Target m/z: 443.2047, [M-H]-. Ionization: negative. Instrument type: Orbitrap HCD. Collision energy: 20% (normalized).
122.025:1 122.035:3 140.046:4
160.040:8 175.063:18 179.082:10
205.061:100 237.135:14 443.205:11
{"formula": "C21H28N6O5", "groups": "amide; nitro; urea; benzene ring; morpholine; pyrazole", "smiles": "CCC(NC(=O)Nc1cnn(CC(=O)N2CC(C)OC(C)C2)c1)c1cccc([N+](=O)[O-])c1"}
